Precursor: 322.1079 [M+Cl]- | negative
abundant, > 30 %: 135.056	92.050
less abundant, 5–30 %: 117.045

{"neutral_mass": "287.1382", "candidate_formulas": "C14H17N5O2 (+1.0 ppm), C9H20F3N5S (-2.3 ppm), C8H23Cl2N7 (-2.4 ppm), C14H25NOS2 (+2.6 ppm), C11H21ClF3N3 (+3.1 ppm); 9 CHNOPSFCl formulas within 5 ppm", "formula": "C14H17N5O2", "smiles": "Cc1cc(CNC(=O)Nc2ccc(C(N)=O)cc2)n(C)n1", "instrument": "Orbitrap ID-X", "collision_energy": "NCE 60%"}
